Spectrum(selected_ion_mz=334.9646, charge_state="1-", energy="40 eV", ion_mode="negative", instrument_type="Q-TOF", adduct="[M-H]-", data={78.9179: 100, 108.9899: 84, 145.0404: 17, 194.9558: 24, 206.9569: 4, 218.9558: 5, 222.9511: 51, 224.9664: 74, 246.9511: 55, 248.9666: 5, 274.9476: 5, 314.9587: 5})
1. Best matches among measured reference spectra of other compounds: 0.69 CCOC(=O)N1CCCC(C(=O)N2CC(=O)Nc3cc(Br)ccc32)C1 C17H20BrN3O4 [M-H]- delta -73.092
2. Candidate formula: C11H8BrF3N2O2
3. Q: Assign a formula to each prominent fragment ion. 246.9511 C10H4BrN2O-; 224.9664 C8H6BrN2O-; 222.9511 C8H4BrN2O-; 108.9899 C3F3O-; 78.9179 Br-
4. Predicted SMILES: O=C1CN(C(=O)CC(F)(F)F)c2cc(Br)ccc2N1
